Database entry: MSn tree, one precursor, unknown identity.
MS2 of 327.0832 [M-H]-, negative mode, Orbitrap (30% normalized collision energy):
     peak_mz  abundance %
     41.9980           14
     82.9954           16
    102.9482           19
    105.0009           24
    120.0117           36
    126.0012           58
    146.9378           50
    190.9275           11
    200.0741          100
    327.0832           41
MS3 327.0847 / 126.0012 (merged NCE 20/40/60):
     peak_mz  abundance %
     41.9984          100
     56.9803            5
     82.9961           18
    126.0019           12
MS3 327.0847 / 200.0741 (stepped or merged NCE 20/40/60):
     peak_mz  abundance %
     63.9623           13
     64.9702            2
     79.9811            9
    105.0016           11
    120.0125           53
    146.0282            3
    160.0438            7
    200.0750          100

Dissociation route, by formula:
C14H19N2O3S2-, minus C9H15NO2S gives C5H4NOS-
C14H19N2O3S2-, minus C5H5NOS gives C9H14NO2S-
FORMULA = C14H20N2O3S2
SMILES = O=C(NCC1CCN(S(=O)(=O)C2CC2)CC1)c1ccsc1
